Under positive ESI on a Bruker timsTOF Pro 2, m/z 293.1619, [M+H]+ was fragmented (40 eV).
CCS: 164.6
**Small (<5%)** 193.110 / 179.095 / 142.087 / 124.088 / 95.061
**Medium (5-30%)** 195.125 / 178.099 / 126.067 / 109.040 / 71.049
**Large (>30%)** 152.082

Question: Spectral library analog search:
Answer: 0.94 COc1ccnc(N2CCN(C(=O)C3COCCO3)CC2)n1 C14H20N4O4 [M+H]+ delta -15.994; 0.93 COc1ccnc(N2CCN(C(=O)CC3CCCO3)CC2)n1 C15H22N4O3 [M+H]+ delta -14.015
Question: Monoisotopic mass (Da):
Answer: 292.1535
Question: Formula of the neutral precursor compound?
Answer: C14H20N4O3
Question: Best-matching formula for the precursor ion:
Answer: C14H21N4O3+
Question: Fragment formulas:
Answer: 195.125 C9H15N4O+, 178.099 C9H12N3O+, 152.082 C7H10N3O+, 142.087 C7H12NO2+, 126.067 C5H8N3O+, 109.040 C5H5N2O+, 71.049 C4H7O+
Question: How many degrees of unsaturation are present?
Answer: 7
Question: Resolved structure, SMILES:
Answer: COc1ccnc(N2CCN(C(=O)C3CCCO3)CC2)n1
